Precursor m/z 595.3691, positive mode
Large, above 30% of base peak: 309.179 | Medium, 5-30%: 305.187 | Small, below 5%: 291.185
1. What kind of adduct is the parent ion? [2M+Na]+
2. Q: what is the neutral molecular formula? C14H26N2O4
3. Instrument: Bruker timsTOF Pro 2
4. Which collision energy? 20 eV
5. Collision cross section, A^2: 237.9
